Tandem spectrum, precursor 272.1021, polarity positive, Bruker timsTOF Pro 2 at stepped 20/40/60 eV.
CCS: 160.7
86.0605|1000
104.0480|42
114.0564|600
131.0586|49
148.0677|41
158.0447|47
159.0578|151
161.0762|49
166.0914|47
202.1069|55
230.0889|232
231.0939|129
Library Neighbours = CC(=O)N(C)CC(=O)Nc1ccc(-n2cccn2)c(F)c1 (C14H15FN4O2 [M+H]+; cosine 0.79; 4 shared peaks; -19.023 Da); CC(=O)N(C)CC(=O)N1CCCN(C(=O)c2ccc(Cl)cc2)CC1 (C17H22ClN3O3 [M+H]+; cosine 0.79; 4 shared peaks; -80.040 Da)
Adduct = [M+H]+
Formula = C14H13N3O3
Fragments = 230.0889 C12H12N3O2+; 158.0447 C9H6N2O+; 86.0605 C4H8NO+
Groups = amide, benzene ring, furan
Smiles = CC(=O)N(C)Cc1nc(-c2cc3ccccc3o2)no1
